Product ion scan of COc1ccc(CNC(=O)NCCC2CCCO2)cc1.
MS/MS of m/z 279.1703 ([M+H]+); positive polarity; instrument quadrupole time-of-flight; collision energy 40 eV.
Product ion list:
mz,intensity,formula
77.039,4,C6H5+
78.047,3,C6H6+
81.070,7,C6H9+
91.054,4,C7H7+
97.065,2,C6H9O+
116.107,7,C6H14NO+
121.065,100,C8H9O+
Ion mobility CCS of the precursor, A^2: 166.3
